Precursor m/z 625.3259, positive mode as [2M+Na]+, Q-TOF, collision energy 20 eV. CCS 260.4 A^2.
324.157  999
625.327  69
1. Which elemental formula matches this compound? C18H23NO3
2. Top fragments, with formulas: 324.157 C18H23NNaO3+
